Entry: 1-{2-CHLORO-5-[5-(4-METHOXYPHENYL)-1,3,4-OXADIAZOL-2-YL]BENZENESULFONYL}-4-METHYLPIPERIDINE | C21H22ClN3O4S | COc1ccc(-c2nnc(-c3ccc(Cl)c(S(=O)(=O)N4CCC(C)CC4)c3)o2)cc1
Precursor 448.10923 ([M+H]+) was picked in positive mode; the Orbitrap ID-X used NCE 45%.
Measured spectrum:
56.04921=5% "C3H6N+"
84.08023=5% "C5H10N+"
98.09610=33% "C6H12N+"
99.10396=6% "C6H13N+"
135.04379=100%
209.08371=17%
241.07318=4%
243.04446=8%
244.05214=10%
251.08070=4% "C15H11N2O2+"
252.08893=8%
286.05066=7%
308.01456=6%
405.10376=22%
448.10962=17% "C21H23ClN3O4S+"
